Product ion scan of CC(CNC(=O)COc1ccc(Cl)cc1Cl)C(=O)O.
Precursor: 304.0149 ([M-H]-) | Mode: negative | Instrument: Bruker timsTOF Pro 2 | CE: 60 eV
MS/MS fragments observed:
89.0022/18 <C6HO->
123.9957/16
124.9798/44 <C6H2ClO->
159.9712/27
160.9558/100 <C6H3Cl2O->
Collision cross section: 237.2
